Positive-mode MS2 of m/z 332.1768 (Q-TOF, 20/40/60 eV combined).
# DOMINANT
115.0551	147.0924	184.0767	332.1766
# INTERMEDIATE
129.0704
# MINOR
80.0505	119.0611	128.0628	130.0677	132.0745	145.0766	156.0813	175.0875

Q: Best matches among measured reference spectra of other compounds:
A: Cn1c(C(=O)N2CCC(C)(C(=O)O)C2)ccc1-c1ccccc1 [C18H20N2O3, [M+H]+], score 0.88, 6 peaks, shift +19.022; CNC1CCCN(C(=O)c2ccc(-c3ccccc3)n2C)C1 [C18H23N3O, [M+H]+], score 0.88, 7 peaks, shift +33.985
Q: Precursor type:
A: [M+H]+
Q: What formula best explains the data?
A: C21H21N3O
Q: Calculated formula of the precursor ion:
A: C21H22N3O+
Q: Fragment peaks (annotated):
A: 184.0767 C12H10NO+; 147.0924 C9H11N2+; 115.0551 C9H7+
Q: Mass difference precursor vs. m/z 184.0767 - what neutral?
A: C9H12N2
Q: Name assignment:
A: 4-[1-(1-methyl-5-phenyl-1H-pyrrole-2-carbonyl)pyrrolidin-2-yl]pyridine
Q: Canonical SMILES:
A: Cn1c(C(=O)N2CCCC2c2ccncc2)ccc1-c1ccccc1
